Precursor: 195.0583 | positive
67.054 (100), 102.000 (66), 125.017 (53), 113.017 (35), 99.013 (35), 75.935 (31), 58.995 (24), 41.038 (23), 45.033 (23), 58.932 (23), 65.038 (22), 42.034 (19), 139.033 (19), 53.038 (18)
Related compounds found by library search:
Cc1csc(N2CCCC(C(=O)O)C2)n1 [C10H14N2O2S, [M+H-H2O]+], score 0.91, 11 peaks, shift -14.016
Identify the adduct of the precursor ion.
[M+H-H2O]+
Formula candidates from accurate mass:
C8H14ClFO3 (+0.2 ppm), C9H12N2O2S (-1.7 ppm), C7H6F2N6 (-2.9 ppm), C6H10F2N2O4 (+3.4 ppm); 7 CHNOPSFCl formulas within 5 ppm
What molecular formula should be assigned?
C9H12N2O2S
Composition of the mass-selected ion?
C9H11N2OS+
Major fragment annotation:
125.017 C5H5N2S+; 113.017 C4H5N2S+; 67.054 C5H7+
Translate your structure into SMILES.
O=C(O)C1CCCN(c2nccs2)C1
Which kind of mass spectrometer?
Orbitrap ID-X
Energy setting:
NCE 60%
